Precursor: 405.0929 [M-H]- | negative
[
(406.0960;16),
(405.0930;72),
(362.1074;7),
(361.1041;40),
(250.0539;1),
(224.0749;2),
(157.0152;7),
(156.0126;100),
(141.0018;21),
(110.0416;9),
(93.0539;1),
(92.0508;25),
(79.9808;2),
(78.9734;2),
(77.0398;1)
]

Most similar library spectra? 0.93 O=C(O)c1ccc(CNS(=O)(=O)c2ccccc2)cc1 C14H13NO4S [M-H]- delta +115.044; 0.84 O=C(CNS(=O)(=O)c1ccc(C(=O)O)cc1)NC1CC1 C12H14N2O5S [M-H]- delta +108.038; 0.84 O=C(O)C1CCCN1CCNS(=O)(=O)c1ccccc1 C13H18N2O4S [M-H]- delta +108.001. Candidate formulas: C19H19FN2O5S (+0.8 ppm), C12H27N2O7PS2 (+1.1 ppm), C16H24Cl2N4O2S (+1.2 ppm), C18H27ClO4S2 (-9.2 ppm); 220 CHNOPSFCl formulas within 10 ppm. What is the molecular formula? C19H19FN2O5S. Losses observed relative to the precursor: CO2 (carbon dioxide) to 361.1041. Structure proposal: O=C(O)c1ccc(S(=O)(=O)N2CCC(C(=O)Nc3ccc(F)cc3)CC2)cc1. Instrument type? Bruker timsTOF Pro 2. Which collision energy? stepped 20/40/60 eV. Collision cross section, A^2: 188.7.
